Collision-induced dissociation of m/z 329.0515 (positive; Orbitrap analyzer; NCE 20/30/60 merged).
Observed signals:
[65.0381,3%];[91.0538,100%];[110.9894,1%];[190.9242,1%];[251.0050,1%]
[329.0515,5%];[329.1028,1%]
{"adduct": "[M+H]+", "candidate_formulas": "C11H18Cl2F4S (0.0 ppm), C14H8N4O6 (-0.5 ppm), C14H16O5S2 (+0.9 ppm), C17H13ClN2OS (+1.6 ppm), C11H14F2O7S (+4.2 ppm); 55 CHNOPSFCl formulas within 5 ppm", "formula": "C17H13ClN2OS", "precursor_ion": "C17H14ClN2OS+", "diagnostic_ions": "91.0538 = benzyl/tropylium", "smiles": "O=c1c(SCc2ccccc2)cc(Cl)nn1-c1ccccc1"}
